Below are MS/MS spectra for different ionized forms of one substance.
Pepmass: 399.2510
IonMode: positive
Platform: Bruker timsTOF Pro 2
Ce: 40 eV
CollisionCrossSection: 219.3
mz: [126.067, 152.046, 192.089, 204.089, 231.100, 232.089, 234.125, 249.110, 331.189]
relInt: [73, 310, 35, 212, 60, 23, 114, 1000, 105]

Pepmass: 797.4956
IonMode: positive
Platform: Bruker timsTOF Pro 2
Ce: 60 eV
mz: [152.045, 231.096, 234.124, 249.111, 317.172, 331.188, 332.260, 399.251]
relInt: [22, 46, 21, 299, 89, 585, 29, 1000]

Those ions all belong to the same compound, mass 398.2437 from 399.2510 as [M+H]+; 398.2442 from 797.4956 as [2M+H]+.
formula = C21H30N6O2
fragments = from the [2M+H]+ precursor, 399.251 C21H31N6O2+, 331.188 C16H23N6O2+, 317.172 C15H21N6O2+, 249.111 C10H13N6O2+
smiles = Cc1c(NC(=O)c2cnn(CC(=O)NC3CCCCC3)c2)cnn1C1CCCC1
